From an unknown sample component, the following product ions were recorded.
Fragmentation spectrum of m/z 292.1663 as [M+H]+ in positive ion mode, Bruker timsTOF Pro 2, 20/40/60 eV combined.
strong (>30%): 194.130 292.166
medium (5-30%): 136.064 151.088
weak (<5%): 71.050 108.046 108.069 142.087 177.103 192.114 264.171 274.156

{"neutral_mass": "291.1583", "precursor_ion": "C15H22N3O3+", "fragments": "194.130 C10H16N3O+; 151.088 C8H11N2O+; 136.064 C7H8N2O+; 108.069 C6H8N2+; 71.050 C4H7O+", "formula": "C15H21N3O3", "rdbe": "7", "groups": "amide, methoxy, aniline nitrogen, pyridine, piperazine", "smiles": "COc1ccc(N2CCN(C(=O)C3CCCO3)CC2)nc1"}
